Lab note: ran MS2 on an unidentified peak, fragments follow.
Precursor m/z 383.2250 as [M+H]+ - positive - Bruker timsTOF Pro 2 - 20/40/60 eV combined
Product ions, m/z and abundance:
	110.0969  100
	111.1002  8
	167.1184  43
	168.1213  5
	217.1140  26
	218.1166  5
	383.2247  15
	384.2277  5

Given [M+H]+, one obtains M = 383.2250 - 1.0073 = 382.2177 Da.
Elemental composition C22H27FN4O (+2.2 ppm, RDBE 11), picked from 50 formulas within 10 ppm.
Peak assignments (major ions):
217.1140 C13H14FN2+, loss of C9H14N2O
167.1184 C9H15N2O+, loss of C13H13FN2
110.0969 C7H12N+, loss of C15H16FN3O
Give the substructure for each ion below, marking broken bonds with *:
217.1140 *C(c1nccn1-c1ccc(F)cc1)C(*)(C)C
167.1184 *CN(*)C(=O)C12CCCN1CCC2
110.0969 *C12CCCN1CCC2
Match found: C22H27FN4O / CC1(C)CN(C(=O)C23CCCN2CCC3)C1c1nccn1-c1ccc(F)cc1
